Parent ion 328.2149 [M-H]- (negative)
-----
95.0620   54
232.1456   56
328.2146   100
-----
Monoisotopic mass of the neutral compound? 329.2216. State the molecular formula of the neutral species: C18H27N5O. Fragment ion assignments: 232.1456 C13H18N3O-, 95.0620 C5H7N2-. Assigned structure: CCCc1cc(C(=O)N2CCCCC2Cn2nc(C)cc2C)[nH]n1. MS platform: Bruker timsTOF Pro 2. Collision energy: 20 eV. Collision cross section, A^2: 187.4.
